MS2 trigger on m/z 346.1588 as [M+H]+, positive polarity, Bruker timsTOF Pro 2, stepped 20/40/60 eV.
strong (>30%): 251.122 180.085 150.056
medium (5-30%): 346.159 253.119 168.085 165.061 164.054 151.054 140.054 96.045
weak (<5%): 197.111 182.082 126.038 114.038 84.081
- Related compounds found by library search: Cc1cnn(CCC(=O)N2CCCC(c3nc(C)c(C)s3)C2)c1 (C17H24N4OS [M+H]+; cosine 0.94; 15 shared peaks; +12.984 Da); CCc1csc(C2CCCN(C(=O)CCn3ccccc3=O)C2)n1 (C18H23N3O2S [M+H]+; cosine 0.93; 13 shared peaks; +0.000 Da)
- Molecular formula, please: C18H23N3O2S
- Structure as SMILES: N1(C(=O)CCn2ccccc2=O)CCCC(c2nc(C)c(C)s2)C1
